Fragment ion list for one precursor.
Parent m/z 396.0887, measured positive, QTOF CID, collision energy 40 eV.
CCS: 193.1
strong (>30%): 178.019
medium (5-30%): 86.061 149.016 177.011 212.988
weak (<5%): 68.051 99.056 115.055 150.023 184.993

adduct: [M+H]+
neutral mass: 395.0803
precursor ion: C18H20Cl2N3O3+
fragments: 212.988 C10H7Cl2O+, 177.011 C10H6ClO+, 149.016 C9H6Cl+, 86.061 C4H8NO+, 68.051 C4H6N+
formula: C18H19Cl2N3O3
rdbe: 10
groups: amide, alcohol, benzene ring, pyrrolidine, aryl chloride
smiles: CCc1nnc(C2CC(O)CN2C(=O)C2CC2c2ccc(Cl)cc2Cl)o1
